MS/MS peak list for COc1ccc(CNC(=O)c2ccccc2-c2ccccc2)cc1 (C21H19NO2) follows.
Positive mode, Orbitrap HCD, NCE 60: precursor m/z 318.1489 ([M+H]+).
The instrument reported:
	91.054 / 4.1
	95.049 / 2.8
	121.065 / 100.0
	153.070 / 6.9
	181.065 / 10.9
